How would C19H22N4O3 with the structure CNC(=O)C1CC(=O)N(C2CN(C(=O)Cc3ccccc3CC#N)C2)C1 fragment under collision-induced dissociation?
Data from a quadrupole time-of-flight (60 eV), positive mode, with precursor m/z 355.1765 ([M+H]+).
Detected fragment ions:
103.0547 = 100 <C8H7+> | 126.0555 = 97 <C6H8NO2+> | 130.0658 = 83 <C9H8N+> | 122.0604 = 33 <C7H8NO+> | 140.0709 = 32 <C7H10NO2+> | 94.0656 = 25 <C6H8N+> | 114.0550 = 22 <C5H8NO2+> | 96.0813 = 21 <C6H10N+> | 98.0599 = 17 <C5H8NO+> | 86.0605 = 16 <C4H8NO+> | 77.0389 = 14 <C6H5+> | 68.0495 = 9 <C4H6N+>
Collision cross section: 178.6
